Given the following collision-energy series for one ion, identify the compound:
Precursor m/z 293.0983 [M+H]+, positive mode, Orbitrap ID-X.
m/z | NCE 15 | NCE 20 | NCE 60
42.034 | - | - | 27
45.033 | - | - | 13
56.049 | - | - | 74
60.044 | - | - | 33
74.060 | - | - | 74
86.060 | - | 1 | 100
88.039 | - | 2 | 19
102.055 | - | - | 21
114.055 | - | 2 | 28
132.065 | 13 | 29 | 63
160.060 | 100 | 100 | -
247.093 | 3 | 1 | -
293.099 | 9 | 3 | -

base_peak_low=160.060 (C6H10NO4+); base_peak_high=86.060 (C4H8NO+)
- Main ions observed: 160.060 C6H10NO4+, 132.065 C5H10NO3+, 114.055 C5H8NO2+, 102.055 C4H8NO2+, 88.039 C3H6NO2+, 86.060 C4H8NO+, 74.060 C3H8NO+, 60.044 C2H6NO+
- Based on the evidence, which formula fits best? C10H16N2O8
- Where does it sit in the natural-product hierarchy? Amino acids and Peptides / Small peptides
- Deduced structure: O=C(O)CN(CCN(CC(=O)O)CC(=O)O)CC(=O)O
- Compound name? EDTA
- Has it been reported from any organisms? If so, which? Perilla frutescens, Microcystis aeruginosa
